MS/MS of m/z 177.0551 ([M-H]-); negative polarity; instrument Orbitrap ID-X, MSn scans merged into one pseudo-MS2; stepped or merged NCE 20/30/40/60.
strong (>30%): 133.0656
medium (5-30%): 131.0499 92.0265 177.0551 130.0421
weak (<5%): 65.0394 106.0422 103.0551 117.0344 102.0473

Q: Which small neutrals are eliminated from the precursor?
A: CO2 (carbon dioxide) to 133.0656, CH2O2 (formic acid (or H2O + CO)) to 131.0499
Q: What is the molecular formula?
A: C10H10O3
Q: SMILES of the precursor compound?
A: O=C(O)C1CC1c1cccc(O)c1
